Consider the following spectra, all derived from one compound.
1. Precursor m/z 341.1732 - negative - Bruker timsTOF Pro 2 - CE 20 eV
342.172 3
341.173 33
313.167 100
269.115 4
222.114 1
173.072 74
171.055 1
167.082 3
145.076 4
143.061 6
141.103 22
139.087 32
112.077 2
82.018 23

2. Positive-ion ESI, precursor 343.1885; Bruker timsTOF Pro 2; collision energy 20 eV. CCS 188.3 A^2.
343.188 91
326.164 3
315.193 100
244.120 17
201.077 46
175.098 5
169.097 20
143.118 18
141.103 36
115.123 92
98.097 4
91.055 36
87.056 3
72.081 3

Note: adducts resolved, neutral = 342.1805 from 341.1732 as [M-H]-, 342.1812 from 343.1885 as [M+H]+.
Q: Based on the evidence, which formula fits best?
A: C17H22N6O2
Q: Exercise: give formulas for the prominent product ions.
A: from the [M-H]- precursor, 313.167 C17H21N4O2-, 269.115 C13H13N6O-, 143.061 C9H7N2-, 141.103 C7H13N2O-, 139.087 C7H11N2O-
Q: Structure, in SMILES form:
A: CC(C)C1C(=O)NCCN1C(=O)Nc1cn(Cc2ccccc2)nn1
